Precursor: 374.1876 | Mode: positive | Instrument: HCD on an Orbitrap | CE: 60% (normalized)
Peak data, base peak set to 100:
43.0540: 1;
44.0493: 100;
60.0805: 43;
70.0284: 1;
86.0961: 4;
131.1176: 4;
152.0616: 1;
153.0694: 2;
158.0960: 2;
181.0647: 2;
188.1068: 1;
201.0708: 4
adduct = [M+H]+
formula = C20H24FN3O3
groups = amide; urea; benzene ring; aryl fluoride
smiles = CCCNC(=O)C(C)NC(=O)NCc1cccc(Oc2ccccc2F)c1
